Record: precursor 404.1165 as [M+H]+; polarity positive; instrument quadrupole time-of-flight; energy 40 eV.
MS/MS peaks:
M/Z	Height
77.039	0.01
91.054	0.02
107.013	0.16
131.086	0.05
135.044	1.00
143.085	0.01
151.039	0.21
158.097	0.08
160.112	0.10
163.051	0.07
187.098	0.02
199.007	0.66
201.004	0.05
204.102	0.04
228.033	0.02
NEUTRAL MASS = 403.1090
FORMULA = C20H21NO6S
FRAGMENTS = 199.007 C8H7O4S+; 160.112 C11H14N+; 158.097 C11H12N+; 135.044 C8H7O2+; 107.013 C6H3O2+
SMILES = c1(S(=O)(=O)N2CCC(C(=O)O)(c3ccccc3)CC2)ccc2c(c1)OCCO2
